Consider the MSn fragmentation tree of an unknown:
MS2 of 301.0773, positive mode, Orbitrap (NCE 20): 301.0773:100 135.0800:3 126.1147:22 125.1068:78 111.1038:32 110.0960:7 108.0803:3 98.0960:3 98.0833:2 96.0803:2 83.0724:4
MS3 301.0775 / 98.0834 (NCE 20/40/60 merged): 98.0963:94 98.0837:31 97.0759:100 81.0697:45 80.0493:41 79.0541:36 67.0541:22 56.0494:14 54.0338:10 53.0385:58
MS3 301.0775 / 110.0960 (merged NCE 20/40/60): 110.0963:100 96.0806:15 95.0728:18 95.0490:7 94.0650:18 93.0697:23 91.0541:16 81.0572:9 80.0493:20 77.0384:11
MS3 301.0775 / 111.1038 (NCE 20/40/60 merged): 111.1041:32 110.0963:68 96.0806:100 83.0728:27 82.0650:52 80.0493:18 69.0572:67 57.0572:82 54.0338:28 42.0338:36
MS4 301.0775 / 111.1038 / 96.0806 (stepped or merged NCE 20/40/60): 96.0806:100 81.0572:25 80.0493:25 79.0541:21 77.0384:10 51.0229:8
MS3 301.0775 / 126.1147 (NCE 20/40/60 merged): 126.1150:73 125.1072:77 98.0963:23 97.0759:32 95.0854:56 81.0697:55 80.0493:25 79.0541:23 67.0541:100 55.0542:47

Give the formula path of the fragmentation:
C13H18ClN2O2S+, minus C8H8ClO2S gives C5H10N2+
C13H18ClN2O2S+, minus C6H6ClNO2S gives C7H12N+
C13H18ClN2O2S+, minus C6H5ClNO2S gives C7H13N+, minus CH3 gives C6H10N+
C13H18ClN2O2S+, minus C6H4ClO2S gives C7H14N2+
What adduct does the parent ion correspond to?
[M+H]+
Top-ranked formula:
C13H17ClN2O2S
What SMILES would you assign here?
O=S(=O)(NN=C1CCCCCC1)c1ccc(Cl)cc1
